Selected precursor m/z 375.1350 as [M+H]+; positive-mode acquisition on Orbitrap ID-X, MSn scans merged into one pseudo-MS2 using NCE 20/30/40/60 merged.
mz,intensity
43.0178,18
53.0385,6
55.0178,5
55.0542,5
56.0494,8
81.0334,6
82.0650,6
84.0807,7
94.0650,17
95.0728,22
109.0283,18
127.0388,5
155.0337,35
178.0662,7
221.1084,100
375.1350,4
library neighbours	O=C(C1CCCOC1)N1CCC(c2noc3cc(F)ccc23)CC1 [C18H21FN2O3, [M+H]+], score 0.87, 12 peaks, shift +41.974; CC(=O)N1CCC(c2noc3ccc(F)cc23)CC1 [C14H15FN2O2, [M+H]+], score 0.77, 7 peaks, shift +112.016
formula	C19H19FN2O5
fragments	221.1084 C12H14FN2O+; 155.0337 C7H7O4+; 109.0283 C6H5O2+; 95.0728 C6H9N+; 94.0650 C6H8N+
smiles	O=c1cc(CO)oc(CN2CCC(c3noc4cc(F)ccc34)CC2)c1O
